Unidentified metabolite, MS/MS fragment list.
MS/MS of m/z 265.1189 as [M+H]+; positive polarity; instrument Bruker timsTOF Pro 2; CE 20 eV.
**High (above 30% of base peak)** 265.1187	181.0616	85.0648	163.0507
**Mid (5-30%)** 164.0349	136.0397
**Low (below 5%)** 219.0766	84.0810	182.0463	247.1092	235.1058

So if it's [M+H]+, the molecule itself is 265.1189 - 1.0073 = 264.1116 Da.
Of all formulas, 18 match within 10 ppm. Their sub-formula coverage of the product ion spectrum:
C13H16N2O4 +2.3 ppm, 99%
C11H18F2N2OS +3.2 ppm, 76%
C8H17ClN6O2 +5.6 ppm, 75%
C7H17N6O3P +6.2 ppm, 93%
Fragments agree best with C13H16N2O4, which has 7 rings plus double bonds and a +2.3 ppm error.
Breaking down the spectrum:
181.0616 C8H9N2O3+, loss of C5H8O
164.0349 C8H6NO3+, loss of C5H11NO
163.0507 C8H7N2O2+, loss of C5H10O2
136.0397 C7H6NO2+, loss of C6H11NO2
85.0648 C5H9O+, loss of C8H8N2O3
We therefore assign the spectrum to Cc1nc(C(=O)NC2(C)CCOC2)ccc1C(=O)O, a compound of formula C13H16N2O4.
